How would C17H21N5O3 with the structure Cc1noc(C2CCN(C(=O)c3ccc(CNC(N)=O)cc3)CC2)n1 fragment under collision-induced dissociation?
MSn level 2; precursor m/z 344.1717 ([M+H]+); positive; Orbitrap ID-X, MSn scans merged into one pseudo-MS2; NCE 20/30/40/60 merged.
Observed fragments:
[177.0660: 100 | 132.0443: 57 | 160.0393: 55 | 89.0385: 54 | 104.0494: 35 | 95.0491: 30 | 63.0229: 14 | 77.0385: 11 | 51.0229: 10 | 79.0541: 7 | 344.1717: 7 | 106.0650: 6 | 105.0447: 4 | 107.0491: 4 | 105.0334: 3 | 284.1402: 3]
